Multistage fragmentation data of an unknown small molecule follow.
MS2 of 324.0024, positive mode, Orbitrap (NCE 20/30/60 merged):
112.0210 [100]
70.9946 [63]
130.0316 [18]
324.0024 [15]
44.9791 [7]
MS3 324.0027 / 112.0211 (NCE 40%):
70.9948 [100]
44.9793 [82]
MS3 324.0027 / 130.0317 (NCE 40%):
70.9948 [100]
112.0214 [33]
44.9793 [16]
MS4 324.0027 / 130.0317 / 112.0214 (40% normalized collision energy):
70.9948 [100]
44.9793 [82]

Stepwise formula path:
C13H11ClN3OS2+, minus C8H5ClN2OS gives C5H6NS+
ADDUCT: [M+H]+
FORMULA: C13H10ClN3OS2
SMILES: Cc1nc(CSc2nnc(-c3ccc(Cl)cc3)o2)cs1
NAME: 2-(4-chlorophenyl)-5-{[(2-methyl-1,3-thiazol-4-yl)methyl]sulfanyl}-1,3,4-oxadiazole
